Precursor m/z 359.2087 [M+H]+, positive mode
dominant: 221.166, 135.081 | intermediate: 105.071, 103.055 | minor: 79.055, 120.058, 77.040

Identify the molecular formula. C19H26N4O3. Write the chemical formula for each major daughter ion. 221.166 C13H21N2O+, 135.081 C9H11O+, 120.058 C6H6N3+, 105.071 C8H9+, 103.055 C8H7+, 79.055 C6H7+, 77.040 C6H5+. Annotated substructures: methoxy, tertiary amine, urea, benzene ring, piperazine. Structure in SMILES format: COc1ccc(CCN2CCN(C(=O)NCc3cc(C)on3)CC2)cc1. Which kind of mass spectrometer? Bruker timsTOF Pro 2. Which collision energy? stepped 20/40/60 eV. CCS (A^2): 183.4.
